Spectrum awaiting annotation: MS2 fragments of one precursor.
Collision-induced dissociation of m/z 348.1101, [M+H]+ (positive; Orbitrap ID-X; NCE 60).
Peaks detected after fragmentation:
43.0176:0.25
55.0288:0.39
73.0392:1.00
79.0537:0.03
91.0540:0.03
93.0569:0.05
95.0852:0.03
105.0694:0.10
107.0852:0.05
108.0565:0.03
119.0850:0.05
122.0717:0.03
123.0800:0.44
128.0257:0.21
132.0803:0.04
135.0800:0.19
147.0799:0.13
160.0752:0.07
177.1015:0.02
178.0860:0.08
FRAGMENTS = 128.0257 C6H7ClN+; 123.0800 C8H11O+; 73.0392 C2H5N2O+; 55.0288 C2H3N2+; 43.0176 C2H3O+
FORMULA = C17H18ClN3O3
GROUPS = amide; urea; benzene ring; aryl chloride
SMILES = Cc1cccc(OCC(=O)NNC(=O)Nc2cccc(Cl)c2)c1C
